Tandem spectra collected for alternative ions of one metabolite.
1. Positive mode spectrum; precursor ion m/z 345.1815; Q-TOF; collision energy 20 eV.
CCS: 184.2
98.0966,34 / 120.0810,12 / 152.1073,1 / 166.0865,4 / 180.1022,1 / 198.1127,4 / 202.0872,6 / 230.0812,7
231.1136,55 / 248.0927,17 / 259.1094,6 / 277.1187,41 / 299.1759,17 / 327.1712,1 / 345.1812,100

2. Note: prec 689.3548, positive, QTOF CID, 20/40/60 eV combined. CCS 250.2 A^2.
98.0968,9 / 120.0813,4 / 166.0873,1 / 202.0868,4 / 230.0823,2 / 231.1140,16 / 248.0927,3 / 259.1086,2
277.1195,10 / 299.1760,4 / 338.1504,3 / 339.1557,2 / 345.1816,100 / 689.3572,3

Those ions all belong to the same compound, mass 344.1742 from 345.1815 as [M+H]+, 344.1738 from 689.3548 as [2M+H]+.
formula	C19H24N2O4
fragments	from the [M+H]+ precursor, 299.1759 C18H23N2O2+, 277.1187 C14H17N2O4+, 248.0927 C13H14NO4+, 231.1136 C13H15N2O2+, 98.0966 C6H12N+
smiles	O=C(NC(Cc1ccccc1)C(=O)O)C1CC(=O)N(C2CCCC2)C1
name	2-[(1-cyclopentyl-5-oxopyrrolidin-3-yl)formamido]-3-phenylpropanoic acid
